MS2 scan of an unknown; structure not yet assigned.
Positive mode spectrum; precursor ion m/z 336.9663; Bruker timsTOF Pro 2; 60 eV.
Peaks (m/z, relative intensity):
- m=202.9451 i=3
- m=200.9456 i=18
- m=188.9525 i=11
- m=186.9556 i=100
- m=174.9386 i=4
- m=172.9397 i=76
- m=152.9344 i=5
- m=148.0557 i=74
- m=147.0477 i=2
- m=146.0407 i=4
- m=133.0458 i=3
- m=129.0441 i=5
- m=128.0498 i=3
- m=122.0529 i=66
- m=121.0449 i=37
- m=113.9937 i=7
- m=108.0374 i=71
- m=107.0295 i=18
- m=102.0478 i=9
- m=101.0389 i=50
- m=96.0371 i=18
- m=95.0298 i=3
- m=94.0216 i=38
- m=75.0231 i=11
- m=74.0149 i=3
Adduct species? [M+H]+. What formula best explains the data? C10H10BrFN2O3S. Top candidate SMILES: c1c(F)ccc(Br)c1S(=O)(=O)NC1(C(N)=O)CC1. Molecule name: 1-(2-bromo-5-fluorobenzenesulfonamido)cyclopropane-1-carboxamide.
